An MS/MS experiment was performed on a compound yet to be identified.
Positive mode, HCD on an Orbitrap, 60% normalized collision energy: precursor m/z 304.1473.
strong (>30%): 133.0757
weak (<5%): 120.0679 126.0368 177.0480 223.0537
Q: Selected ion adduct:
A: [M+H]+
Q: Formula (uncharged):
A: C16H21N3OS
Q: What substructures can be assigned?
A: amide; piperidine; thiazole
Q: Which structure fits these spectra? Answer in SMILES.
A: c1sc(-c2ccc(C)n2C)nc1C(=O)N1CCCCC1C
